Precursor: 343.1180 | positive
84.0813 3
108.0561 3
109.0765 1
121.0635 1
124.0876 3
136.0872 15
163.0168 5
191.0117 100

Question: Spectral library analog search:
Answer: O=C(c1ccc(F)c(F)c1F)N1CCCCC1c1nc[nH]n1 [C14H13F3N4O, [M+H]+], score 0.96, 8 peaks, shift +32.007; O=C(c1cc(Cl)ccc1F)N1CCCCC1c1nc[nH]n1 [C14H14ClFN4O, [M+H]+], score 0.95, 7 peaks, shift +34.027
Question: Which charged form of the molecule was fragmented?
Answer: [M+H]+
Question: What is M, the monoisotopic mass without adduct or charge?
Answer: 342.1104
Question: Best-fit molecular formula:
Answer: C15H14F4N4O
Question: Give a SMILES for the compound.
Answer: O=C(c1cccc(C(F)(F)F)c1F)N1CCCCC1c1nc[nH]n1
Question: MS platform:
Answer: Bruker timsTOF Pro 2
Question: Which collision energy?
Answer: 40 eV
Question: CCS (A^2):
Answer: 174.8
